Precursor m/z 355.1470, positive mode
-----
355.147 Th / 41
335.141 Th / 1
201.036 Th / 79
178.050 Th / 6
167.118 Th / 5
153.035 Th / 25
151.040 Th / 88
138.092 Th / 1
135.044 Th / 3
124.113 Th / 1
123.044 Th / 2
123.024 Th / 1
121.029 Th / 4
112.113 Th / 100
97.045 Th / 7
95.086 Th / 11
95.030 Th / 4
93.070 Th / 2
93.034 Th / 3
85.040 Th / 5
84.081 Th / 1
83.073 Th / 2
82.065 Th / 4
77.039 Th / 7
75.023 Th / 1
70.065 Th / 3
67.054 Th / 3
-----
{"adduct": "[M+H]+", "neutral_mass": "354.1391", "candidate_formulas": "C12H18N8O5 (-0.8 ppm), C17H20F2N2O4 (+1.7 ppm), C13H22N8S2 (-3.3 ppm), C16H23F4O2P (+7.2 ppm), C12H18F4N6O2 (-8.5 ppm); 79 CHNOPSFCl formulas within 10 ppm", "formula": "C17H20F2N2O4", "precursor_ion": "C17H21F2N2O4+", "fragments": "201.036 C9H7F2O3+; 112.113 C7H14N+; 95.086 C7H11+", "groups": "urea; benzene ring", "smiles": "O=C(NCc1cc2c(cc1OC(F)F)OCO2)NCC1(C2CC2)CC1", "name": "3-({[1,1'-bi(cyclopropane)]-1-yl}methyl)-1-{[6-(difluoromethoxy)-1,3-dioxaindan-5-yl]methyl}urea", "instrument": "Bruker timsTOF Pro 2", "collision_energy": "stepped 20/40/60 eV", "ccs": "178.1"}
